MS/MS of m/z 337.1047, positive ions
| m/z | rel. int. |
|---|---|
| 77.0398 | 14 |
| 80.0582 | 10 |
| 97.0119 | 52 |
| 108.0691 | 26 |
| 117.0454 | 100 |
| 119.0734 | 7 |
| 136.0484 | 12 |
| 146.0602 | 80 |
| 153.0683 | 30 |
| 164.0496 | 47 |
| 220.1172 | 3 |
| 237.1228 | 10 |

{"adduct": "[M+H]+", "candidate_formulas": "C9H18ClN8O2P (-1.4 ppm), C16H20N2O2S2 (+2.4 ppm), C15H25ClO2S2 (-3.1 ppm); 92 CHNOPSFCl formulas within 10 ppm", "formula": "C16H20N2O2S2", "fragments": "97.0119 C5H5S+; 77.0398 C6H5+", "diagnostic_ions": "77.0398 = phenyl", "name": "[(2,3-dihydro-1H-inden-2-yl)[(thiophen-2-yl)methyl]sulfamoyl]dimethylamine", "smiles": "CN(C)S(=O)(=O)N(Cc1cccs1)C1Cc2ccccc2C1", "instrument": "Bruker timsTOF Pro 2", "collision_energy": "60 eV", "ccs": "185.4"}
